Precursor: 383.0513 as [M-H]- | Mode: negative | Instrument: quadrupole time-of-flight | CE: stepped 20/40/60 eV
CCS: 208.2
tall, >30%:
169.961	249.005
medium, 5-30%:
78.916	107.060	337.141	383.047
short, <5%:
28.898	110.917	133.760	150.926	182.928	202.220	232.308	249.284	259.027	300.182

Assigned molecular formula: C18H17BrN4O. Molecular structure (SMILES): CCc1c(C(=O)Nc2cnccc2C)cnn1-c1ccc(Br)cc1.
